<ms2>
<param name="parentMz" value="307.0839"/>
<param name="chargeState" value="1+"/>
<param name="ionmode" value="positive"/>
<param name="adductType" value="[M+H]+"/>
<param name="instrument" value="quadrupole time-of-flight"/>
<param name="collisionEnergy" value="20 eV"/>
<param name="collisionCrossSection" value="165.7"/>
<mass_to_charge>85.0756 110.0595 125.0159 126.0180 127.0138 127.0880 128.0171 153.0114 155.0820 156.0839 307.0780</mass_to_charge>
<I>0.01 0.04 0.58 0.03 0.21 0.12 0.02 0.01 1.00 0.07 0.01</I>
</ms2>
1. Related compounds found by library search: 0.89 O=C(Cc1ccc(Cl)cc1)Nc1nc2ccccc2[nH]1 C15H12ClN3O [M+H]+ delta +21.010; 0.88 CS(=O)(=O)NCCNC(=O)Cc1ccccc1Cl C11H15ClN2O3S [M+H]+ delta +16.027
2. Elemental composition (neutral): C15H15ClN2O3
3. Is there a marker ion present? 125.0159 = chlorobenzyl
4. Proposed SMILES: O=C1CC(N(C(=O)Cc2ccccc2Cl)C2CC2)C(=O)N1
